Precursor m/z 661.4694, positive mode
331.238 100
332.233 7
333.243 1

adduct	[2M+H]+
formula	C20H30N2O2
rdbe	7
instrument	Bruker timsTOF Pro 2
collision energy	20 eV
ccs	250.4
